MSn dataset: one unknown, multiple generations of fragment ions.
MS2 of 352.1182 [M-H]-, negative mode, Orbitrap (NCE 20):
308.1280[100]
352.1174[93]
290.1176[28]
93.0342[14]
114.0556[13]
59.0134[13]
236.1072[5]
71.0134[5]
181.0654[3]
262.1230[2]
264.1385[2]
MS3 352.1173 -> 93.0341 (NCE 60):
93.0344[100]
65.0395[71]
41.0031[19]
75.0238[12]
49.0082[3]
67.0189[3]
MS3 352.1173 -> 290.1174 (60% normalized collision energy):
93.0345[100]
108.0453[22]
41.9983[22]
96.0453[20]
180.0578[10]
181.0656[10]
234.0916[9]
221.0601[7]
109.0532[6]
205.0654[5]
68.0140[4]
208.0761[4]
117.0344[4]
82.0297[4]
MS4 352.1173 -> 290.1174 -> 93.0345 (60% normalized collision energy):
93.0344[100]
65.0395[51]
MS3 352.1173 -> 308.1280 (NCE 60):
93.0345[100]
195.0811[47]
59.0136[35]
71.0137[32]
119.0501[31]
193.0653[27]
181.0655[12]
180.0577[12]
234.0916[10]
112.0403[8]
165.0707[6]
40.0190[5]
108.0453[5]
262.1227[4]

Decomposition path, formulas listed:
C20H18NO5- -(C14H13NO4)-> C6H5O-
C20H18NO5- -(CH2O3)-> C19H16NO2- -(C13H11NO)-> C6H5O-
C20H18NO5- -(CO2)-> C19H18NO3-
1. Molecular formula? C20H19NO5
2. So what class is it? Organoheterocyclic compounds > Benzopyrans > 1-benzopyrans
3. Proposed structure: NC(CC1c2ccccc2Oc2ccccc21)(C(=O)O)C1CC1C(=O)O
